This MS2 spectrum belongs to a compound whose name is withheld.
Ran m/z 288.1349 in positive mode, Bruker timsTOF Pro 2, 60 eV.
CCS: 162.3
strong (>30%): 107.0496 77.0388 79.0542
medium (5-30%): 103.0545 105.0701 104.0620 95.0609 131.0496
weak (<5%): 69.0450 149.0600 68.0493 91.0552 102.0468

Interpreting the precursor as [M+H]+ gives M = 288.1349 - 1.0073, i.e. 287.1276 Da.
Got 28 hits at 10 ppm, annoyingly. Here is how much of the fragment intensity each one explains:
C8H17N9OS -0.2 ppm, 100%
C15H17N3O3 +2.2 ppm, 100%
C9H18N7O2P +5.8 ppm, 100%
C13H14FN7 -6.4 ppm, 99%
C8H14FN9O2 +7.6 ppm, 100%
The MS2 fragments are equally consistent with C15H17N3O3 and with C8H17N9OS; C15H17N3O3 is the formula (+2.2 ppm, RDBE 9).
Explaining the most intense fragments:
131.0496 C9H7O+, loss of C6H11N3O2
107.0496 C7H7O+, loss of C8H11N3O2
105.0701 C8H9+, loss of C7H9N3O3
104.0620 C8H8+, loss of C7H10N3O3
103.0545 C8H7+, loss of C7H11N3O3
95.0609 C5H7N2+, loss of C10H11NO3
79.0542 C6H7+, loss of C9H11N3O3
77.0388 C6H5+, loss of C9H13N3O3; phenyl
This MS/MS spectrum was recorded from CC(C(=O)NCc1ccc(CC(=O)O)cc1)n1cccn1, which has the formula C15H17N3O3.
Some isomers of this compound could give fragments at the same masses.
